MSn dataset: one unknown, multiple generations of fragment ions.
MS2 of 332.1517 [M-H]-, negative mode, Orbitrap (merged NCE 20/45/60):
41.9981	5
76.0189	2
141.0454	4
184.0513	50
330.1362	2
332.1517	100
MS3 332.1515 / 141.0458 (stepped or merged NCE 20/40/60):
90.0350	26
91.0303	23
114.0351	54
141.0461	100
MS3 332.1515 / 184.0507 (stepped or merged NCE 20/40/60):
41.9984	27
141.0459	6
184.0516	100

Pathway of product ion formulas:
C19H18N5O-, minus C10H13N3O gives C9H5N2-
C19H18N5O-, minus C9H12N2 gives C10H6N3O-
Proposed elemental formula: C19H19N5O
Enter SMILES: O=C(Nc1cccc(-c2ccn[nH]2)c1)c1ccc(N2CCCC2)nc1
